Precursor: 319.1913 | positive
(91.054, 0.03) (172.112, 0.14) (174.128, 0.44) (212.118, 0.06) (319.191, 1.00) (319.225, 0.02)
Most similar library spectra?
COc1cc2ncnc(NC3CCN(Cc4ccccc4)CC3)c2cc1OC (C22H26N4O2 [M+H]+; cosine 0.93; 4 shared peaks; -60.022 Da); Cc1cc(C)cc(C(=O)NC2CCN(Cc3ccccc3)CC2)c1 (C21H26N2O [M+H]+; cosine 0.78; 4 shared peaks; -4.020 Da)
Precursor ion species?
[M+H]+
Possible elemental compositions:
C12H26N6O2S (+0.7 ppm), C16H27FO5 (-0.7 ppm), C20H22N4 (-1.3 ppm), C19H26O4 (+2.9 ppm), C17H31FS2 (-3.4 ppm); 10 CHNOPSFCl formulas within 5 ppm
Q: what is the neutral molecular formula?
C20H22N4
Which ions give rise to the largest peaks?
212.118 C13H14N3+; 174.128 C12H16N+; 172.112 C12H14N+
Key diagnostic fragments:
91.054 = benzyl/tropylium
What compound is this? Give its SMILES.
c1ccc(CN2CCC(Nc3ncnc4ccccc34)CC2)cc1
MS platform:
Orbitrap ID-X
Which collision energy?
20% (normalized)
